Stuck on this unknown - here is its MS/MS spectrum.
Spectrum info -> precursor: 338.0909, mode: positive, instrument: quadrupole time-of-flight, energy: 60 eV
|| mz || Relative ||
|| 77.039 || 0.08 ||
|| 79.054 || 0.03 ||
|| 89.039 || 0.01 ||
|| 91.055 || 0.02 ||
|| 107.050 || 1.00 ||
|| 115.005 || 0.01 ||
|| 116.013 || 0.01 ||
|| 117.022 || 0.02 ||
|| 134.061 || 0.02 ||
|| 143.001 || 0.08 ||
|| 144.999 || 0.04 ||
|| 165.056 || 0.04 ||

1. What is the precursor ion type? [M+H]+
2. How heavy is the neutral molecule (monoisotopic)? 337.0829
3. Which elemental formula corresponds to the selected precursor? C15H17ClN3O4+
4. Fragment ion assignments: 143.001 C5H4ClN2O+; 107.050 C7H7O+; 77.039 C6H5+
5. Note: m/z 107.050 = C7H7O+
6. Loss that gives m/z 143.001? C10H13NO3
7. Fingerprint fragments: 107.050 = hydroxybenzyl, 91.055 = benzyl/tropylium, 77.039 = phenyl
8. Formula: C15H16ClN3O4
9. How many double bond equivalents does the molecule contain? 9
10. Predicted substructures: carboxylic acid, amide, benzene ring, pyrazole, aryl chloride
11. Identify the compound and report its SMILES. CN(Cc1ccc(OCC(=O)O)cc1)C(=O)c1c(Cl)cnn1C
12. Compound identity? 2-(4-{[1-(4-chloro-1-methyl-1H-pyrazol-5-yl)-N-methylformamido]methyl}phenoxy)acetic acid
